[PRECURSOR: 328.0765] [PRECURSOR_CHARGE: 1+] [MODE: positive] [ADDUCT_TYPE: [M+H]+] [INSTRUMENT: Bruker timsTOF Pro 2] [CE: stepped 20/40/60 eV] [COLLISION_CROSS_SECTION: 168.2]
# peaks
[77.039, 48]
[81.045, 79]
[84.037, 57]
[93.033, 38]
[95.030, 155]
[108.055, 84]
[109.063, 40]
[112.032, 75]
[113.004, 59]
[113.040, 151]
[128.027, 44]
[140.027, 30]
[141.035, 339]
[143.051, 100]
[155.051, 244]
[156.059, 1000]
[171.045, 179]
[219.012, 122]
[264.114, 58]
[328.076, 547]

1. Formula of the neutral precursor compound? C13H14FN3O4S
2. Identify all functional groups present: methoxy; aniline nitrogen; sulfonamide; benzene ring; aryl fluoride
3. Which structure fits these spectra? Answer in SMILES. c1(F)cc(OC)c(OC)cc1S(=O)(=O)N(C)c1cnccn1
